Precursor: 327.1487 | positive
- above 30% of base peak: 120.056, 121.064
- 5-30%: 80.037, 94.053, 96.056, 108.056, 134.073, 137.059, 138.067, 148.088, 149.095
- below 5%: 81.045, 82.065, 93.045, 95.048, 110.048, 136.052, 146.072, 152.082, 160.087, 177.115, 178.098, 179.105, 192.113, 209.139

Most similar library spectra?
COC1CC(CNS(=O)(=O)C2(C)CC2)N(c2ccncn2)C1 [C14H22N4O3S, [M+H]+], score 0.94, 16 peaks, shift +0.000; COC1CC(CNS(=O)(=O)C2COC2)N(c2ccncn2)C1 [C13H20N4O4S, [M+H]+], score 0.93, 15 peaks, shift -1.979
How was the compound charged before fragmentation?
[M+H]+
Neutral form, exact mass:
326.1413
Which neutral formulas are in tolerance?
C14H22N4O3S (+0.5 ppm), C9H23ClN8OS (+3.1 ppm), C11H21ClF2N6O (-5.9 ppm), C13H25Cl2FN4 (-8.0 ppm); 42 CHNOPSFCl formulas within 10 ppm
Which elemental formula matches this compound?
C14H22N4O3S
Any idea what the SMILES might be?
COC1CC(CNS(=O)(=O)CC2CC2)N(c2ccncn2)C1
What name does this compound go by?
1-cyclopropyl-N-{[(2R,4R)-4-methoxy-1-(pyrimidin-4-yl)pyrrolidin-2-yl]methyl}methanesulfonamide
MS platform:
Bruker timsTOF Pro 2
Which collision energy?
60 eV
Collision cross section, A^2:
170.6
